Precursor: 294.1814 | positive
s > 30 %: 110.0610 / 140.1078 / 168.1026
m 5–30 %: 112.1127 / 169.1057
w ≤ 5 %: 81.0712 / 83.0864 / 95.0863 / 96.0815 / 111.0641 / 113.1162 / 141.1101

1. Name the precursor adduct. [M+H]+
2. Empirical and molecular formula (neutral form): C15H23N3O3
3. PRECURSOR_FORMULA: C15H24N3O3+
4. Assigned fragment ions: 168.1026 C9H14NO2+, 140.1078 C8H14NO+, 110.0610 C6H8NO+
5. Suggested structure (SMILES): C1CCCCCC(=O)N1CC(=O)NCc1oc(C)nc1C
6. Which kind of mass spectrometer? Bruker timsTOF Pro 2
7. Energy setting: stepped 20/40/60 eV
8. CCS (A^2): 164.4
